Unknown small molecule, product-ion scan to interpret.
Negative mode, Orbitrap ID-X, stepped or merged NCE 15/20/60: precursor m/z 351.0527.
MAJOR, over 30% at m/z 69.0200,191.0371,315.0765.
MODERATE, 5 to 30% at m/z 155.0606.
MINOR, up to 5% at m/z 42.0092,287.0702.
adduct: [M+Cl]-
formula: C14H13ClN6O
smiles: O=C(CCn1cnnn1)Nc1cc(-n2cccc2)ccc1Cl
